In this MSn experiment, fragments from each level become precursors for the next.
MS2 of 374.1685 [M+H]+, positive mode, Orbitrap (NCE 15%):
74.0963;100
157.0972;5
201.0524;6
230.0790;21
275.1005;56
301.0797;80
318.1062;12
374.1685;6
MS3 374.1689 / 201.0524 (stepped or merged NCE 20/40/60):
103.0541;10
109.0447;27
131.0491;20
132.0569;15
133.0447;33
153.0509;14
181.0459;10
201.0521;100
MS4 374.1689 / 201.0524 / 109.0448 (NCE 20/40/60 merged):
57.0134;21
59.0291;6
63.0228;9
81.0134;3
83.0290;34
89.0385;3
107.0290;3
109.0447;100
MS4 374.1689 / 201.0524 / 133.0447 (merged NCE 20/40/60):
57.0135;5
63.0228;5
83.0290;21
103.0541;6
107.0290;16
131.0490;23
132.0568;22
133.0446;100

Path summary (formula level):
C17H23F3N3O3+, minus C7H15N3O2 gives C10H8F3O+
formula	C17H22F3N3O3
smiles	c12ccccc1CC(NCC(=O)NC(=O)NC(C)(C)C)C(C(F)(F)F)O2
